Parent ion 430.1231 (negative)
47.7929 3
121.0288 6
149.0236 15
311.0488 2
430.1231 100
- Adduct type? [M-H]-
- Which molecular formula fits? C24H21N3O3S
- Which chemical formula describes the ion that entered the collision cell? C24H20N3O3S-
- Molecular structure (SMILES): N#Cc1c(NC(=O)C2COc3ccccc3O2)sc2c1CCN(Cc1ccccc1)C2
- Instrument: Orbitrap ID-X
- Which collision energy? 20% (normalized)
